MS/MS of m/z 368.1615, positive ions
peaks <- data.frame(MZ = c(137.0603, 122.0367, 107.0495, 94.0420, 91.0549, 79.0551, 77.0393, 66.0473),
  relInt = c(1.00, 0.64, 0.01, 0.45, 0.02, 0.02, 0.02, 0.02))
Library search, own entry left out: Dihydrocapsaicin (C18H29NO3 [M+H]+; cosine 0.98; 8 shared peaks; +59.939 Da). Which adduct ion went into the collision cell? [M+H]+. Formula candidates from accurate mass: C13H18F5N7 (-0.4 ppm), C20H21N3O4 (+2.8 ppm), C18H18FN7O (-4.0 ppm), C16H27ClFNO5 (-5.3 ppm), C10H22F5N7S (-9.6 ppm); 72 CHNOPSFCl formulas within 10 ppm. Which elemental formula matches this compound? C20H21N3O4. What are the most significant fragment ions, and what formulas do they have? 137.0603 C8H9O2+, 122.0367 C5H4N3O+. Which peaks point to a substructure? 91.0549 = benzyl/tropylium, 77.0393 = phenyl. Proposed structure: COc1ccc(CN2CCOC(c3noc(-c4ccccc4)n3)C2)cc1O. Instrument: Bruker timsTOF Pro 2. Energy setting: 60 eV. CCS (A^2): 197.9.
